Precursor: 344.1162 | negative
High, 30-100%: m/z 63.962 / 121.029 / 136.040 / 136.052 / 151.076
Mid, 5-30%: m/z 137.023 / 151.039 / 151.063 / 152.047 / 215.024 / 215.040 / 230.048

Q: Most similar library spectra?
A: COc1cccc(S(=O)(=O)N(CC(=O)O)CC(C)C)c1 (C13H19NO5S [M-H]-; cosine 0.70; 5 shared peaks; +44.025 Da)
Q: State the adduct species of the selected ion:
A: [M-H]-
Q: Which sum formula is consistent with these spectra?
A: C15H23NO6S
Q: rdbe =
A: 5
Q: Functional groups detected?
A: carboxylic acid, methoxy, sulfonamide, benzene ring
Q: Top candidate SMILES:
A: COc1cc(C)c(S(=O)(=O)NC(C(=O)O)C(C)(C)C)cc1OC
Q: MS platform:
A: Orbitrap ID-X
Q: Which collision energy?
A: 60% (normalized)
